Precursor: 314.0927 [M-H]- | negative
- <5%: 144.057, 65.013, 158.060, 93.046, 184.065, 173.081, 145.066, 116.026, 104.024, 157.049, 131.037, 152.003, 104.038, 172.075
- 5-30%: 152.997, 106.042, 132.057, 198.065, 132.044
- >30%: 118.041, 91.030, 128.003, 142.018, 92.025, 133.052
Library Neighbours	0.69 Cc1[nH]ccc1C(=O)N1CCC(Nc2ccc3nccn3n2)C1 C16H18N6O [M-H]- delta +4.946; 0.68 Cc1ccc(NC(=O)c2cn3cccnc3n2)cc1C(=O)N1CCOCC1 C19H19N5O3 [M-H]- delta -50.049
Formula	C14H14ClN7
Fragments	128.003 C4H3ClN3-, 118.041 C6H4N3-, 91.030 C5H3N2-
Smiles	Clc1cnc(N2CCC(Nc3ccc4nccn4n3)C2)nc1
Instrument	Bruker timsTOF Pro 2
Collision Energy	60 eV
Ccs	176.9
